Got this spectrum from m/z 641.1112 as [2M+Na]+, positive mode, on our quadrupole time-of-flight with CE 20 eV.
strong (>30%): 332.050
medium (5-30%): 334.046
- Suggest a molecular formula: C13H15N3O2S2
- Formula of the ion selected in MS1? C26H30N6NaO4S4+
- What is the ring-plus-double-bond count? 8
